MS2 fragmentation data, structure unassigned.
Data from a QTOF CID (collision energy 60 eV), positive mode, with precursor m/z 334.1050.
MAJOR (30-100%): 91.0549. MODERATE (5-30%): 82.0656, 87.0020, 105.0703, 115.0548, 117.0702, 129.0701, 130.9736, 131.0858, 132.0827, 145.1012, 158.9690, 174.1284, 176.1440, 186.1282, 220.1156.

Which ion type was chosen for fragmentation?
[M+H]+
From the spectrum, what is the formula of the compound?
C16H19N3OS2
Connectivity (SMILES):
O=C(CSc1nncs1)N1CCC(Cc2ccccc2)CC1
